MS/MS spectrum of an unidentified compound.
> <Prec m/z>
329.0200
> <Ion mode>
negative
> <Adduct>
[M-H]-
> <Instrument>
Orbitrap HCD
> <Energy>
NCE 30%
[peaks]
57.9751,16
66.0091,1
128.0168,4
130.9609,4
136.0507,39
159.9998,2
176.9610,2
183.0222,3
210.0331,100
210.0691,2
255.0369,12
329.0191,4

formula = C11H14N4O2S3
rdbe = 7
smiles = n1nc(NC(=O)CSc2nc(C)c(C)o2)sc1SCC
